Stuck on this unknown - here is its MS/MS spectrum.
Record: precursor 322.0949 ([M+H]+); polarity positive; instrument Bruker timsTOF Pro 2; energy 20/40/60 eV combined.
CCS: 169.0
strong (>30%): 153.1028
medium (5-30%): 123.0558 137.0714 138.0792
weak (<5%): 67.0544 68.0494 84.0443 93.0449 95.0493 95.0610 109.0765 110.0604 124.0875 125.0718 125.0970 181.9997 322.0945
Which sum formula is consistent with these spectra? C11H14F3N5OS. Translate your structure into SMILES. CCc1nn(C)c(OC)c1CNc1nnc(C(F)(F)F)s1.
